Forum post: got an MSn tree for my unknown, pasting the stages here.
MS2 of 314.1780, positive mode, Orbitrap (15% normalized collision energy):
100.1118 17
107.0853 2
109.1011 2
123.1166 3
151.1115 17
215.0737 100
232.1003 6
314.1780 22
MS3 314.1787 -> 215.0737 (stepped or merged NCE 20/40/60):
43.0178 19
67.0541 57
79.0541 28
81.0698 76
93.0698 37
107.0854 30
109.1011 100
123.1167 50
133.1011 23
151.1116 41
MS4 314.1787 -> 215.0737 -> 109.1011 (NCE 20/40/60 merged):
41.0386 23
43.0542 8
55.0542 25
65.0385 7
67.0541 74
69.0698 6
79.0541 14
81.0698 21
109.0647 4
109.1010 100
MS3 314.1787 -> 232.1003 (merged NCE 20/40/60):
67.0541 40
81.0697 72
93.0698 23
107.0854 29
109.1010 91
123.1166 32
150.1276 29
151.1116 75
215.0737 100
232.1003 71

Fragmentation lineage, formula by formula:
C16H28NO3S+ -(C6H13N)-> C10H15O3S+ -(C2H2O3S)-> C8H13+
C16H28NO3S+ -(C6H10)-> C10H18NO3S+
Adduct	[M+H]+
Formula	C16H27NO3S
Smiles	CC1(C)C2CCC1(CS(=O)(=O)NC1CCCCC1)C(=O)C2
Name	N-cyclohexyl(7,7-dimethyl-2-oxobicyclo[2.2.1]hept-1-yl)methanesulfonamide
